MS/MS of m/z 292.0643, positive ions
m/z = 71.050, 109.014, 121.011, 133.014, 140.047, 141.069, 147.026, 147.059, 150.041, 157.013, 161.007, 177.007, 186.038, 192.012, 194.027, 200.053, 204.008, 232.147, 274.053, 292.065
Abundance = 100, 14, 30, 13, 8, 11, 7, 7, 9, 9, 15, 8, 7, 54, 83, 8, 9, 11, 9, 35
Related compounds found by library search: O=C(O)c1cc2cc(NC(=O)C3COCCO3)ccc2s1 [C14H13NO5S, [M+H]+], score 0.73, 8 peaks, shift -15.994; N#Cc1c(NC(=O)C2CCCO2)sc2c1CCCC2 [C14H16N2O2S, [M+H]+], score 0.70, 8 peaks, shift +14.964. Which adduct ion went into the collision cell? [M+H]+. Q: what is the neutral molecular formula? C14H13NO4S. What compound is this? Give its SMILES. O=C(O)c1cc2cc(NC(=O)C3CCCO3)ccc2s1. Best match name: 5-[(2S)-oxolane-2-amido]-1-benzothiophene-2-carboxylic acid. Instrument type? Bruker timsTOF Pro 2. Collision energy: 20/40/60 eV combined. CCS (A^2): 167.8.
